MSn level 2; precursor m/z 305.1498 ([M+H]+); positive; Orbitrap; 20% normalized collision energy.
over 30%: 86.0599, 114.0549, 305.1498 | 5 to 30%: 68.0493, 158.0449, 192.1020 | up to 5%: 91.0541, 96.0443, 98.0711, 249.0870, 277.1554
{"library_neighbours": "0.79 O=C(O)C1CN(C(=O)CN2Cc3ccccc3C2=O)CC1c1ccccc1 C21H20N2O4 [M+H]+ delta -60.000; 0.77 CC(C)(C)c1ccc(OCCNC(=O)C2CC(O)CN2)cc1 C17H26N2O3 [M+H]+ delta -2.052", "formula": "C16H20N2O4", "groups": "lactone, urea, benzene ring, morpholine, pyrrolidine", "smiles": "CCCCOc1ccc(NC(=O)N2CC3CC2C(=O)O3)cc1"}
